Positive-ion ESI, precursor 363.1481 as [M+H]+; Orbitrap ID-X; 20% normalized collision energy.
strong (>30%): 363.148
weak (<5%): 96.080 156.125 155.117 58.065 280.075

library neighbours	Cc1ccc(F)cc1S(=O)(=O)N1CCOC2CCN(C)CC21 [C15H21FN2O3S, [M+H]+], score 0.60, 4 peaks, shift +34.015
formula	C17H22N4O3S
precursor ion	C17H23N4O3S+
groups	tertiary amine, sulfonamide, benzene ring, piperidine, morpholine, pyrazole
smiles	CN1CCC2OCCN(S(=O)(=O)c3cnn(-c4ccccc4)c3)C2C1
